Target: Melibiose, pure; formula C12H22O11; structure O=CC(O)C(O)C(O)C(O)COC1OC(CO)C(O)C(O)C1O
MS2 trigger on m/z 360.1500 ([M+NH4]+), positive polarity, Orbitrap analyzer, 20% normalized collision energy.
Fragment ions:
61.028:16[C2H5O2+] 85.028:82[C4H5O2+] 91.039:47[C3H7O3+] 97.028:34[C5H5O2+] 127.039:50[C6H7O3+] 145.049:100[C6H9O4+] 163.060:81[C6H11O5+]
